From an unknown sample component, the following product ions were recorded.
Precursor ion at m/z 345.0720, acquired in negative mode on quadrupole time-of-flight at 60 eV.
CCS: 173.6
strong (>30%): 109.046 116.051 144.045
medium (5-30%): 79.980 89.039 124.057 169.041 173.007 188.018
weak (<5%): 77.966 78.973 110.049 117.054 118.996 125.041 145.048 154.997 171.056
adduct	[M-H]-
formula	C17H15FN2O3S
smiles	Cc1cc(F)ccc1S(=O)(=O)NCc1cc(=O)[nH]c2ccccc12
